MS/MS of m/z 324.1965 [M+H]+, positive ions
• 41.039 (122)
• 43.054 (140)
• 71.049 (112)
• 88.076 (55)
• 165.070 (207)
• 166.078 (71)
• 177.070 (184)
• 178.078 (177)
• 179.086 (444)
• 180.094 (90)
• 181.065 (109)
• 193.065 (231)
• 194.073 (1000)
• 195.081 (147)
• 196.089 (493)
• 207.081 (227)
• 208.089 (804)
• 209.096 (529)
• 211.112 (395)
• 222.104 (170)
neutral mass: 323.1885
formula: C21H25NO2
fragments: 209.096 C15H13O+, 208.089 C15H12O+, 196.089 C14H12O+, 194.073 C14H10O+, 179.086 C14H11+
name: 1-[5-(4-METHOXYPHENYL)-1-METHYL-1,2,3,4-TETRAHYDROISOQUINOLIN-2-YL]BUTAN-1-ONE
smiles: c1cc(OC)ccc1-c1cccc2c1CCN(C(=O)CCC)C2C
instrument: Orbitrap ID-X
collision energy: NCE 60%
